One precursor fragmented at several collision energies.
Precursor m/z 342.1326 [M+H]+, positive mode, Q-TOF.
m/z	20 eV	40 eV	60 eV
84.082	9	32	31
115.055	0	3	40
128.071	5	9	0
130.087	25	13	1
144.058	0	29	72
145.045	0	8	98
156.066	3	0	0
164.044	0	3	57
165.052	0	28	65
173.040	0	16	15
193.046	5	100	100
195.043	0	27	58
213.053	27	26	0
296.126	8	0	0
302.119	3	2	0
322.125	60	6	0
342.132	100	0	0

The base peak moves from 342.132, C17H19F3NO3+, at the lowest energy to 193.046, C11H7F2O+, at the highest.
For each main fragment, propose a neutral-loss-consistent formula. 322.125 C17H18F2NO3+, 213.053 C11H8F3O+, 195.043 C11H6F3+, 193.046 C11H7F2O+, 130.087 C6H12NO2+, 84.082 C5H10N+
Candidate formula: C17H18F3NO3
Molecular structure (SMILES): C1CN(C(=O)C2CC2c2ccccc2C(F)(F)F)CC1(C)C(=O)O
Common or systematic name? 3-methyl-1-{2-[2-(trifluoromethyl)phenyl]cyclopropanecarbonyl}pyrrolidine-3-carboxylic acid
